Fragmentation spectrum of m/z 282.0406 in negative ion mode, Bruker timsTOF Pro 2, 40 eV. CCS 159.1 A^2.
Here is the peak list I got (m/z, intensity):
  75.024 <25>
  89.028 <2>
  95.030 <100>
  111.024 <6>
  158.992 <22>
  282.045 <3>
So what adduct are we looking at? [M-H]-
Best-fit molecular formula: C13H11F2NO2S
Compute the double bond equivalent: 8
Proposed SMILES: O=S(=O)(NCc1ccccc1F)c1cccc(F)c1
